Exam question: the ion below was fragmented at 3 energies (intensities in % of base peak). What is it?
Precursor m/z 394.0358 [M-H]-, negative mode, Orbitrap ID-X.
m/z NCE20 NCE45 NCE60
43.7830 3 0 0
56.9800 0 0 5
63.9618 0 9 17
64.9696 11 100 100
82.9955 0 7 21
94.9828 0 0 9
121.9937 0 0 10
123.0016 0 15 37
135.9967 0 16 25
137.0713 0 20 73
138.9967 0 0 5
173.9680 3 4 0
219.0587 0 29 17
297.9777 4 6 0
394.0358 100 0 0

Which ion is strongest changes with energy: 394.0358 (C16H16N3O3S3-) at the low end, 64.9696 (HO2S-) at the high end.
FRAGMENTS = 219.0587 C11H11N2OS-, 137.0713 C7H9N2O-, 123.0016 C5H3N2S-, 121.9937 C5H2N2S-, 82.9955 C4H3S-, 64.9696 HO2S-, 63.9618 O2S-
FORMULA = C16H17N3O3S3
SMILES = C1CCCC1c1nc(-c2csc(S(=O)(=O)NCc3cccs3)c2)no1
NAME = 4-(5-CYCLOPENTYL-1,2,4-OXADIAZOL-3-YL)-N-[(THIOPHEN-2-YL)METHYL]THIOPHENE-2-SULFONAMIDE
